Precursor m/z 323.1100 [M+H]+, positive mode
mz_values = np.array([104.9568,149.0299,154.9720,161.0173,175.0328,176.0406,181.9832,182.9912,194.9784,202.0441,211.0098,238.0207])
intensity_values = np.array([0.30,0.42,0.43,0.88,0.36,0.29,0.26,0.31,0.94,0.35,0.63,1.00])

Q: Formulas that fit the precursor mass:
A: C11H20FN4O2PS (-0.4 ppm), C15H19ClN4S (+2.6 ppm), C11H17F2N4O3P (+6.5 ppm), C13H23O5PS (+7.3 ppm), C16H14N6S (+8.3 ppm); 66 CHNOPSFCl formulas within 10 ppm
Q: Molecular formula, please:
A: C15H19ClN4S
Q: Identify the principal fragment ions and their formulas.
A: 238.0207 C10H9ClN3S+, 194.9784 C8H4ClN2S+, 161.0173 C8H5N2S+
Q: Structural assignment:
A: CC(N)C1CCCN(c2ccc(-c3ccc(Cl)s3)nn2)C1
Q: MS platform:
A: Bruker timsTOF Pro 2
Q: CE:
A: 60 eV
Q: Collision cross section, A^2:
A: 175.7
